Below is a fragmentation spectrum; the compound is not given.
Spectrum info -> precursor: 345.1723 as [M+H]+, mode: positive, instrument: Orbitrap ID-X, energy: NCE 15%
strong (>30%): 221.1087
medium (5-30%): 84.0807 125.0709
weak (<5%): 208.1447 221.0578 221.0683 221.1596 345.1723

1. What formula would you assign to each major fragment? 221.1087 C12H14FN2O+, 125.0709 C6H9N2O+, 84.0807 C5H10N+
2. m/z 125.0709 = C6H9N2O+
3. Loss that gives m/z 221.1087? C6H8N2O
4. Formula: C18H21FN4O2
5. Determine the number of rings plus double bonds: 10
6. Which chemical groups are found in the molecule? urea, benzene ring, piperidine, pyrimidine, aryl fluoride
7. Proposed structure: Cc1cc(OC2CCCN(C(=O)Nc3ccc(F)cc3)C2)nc(C)n1
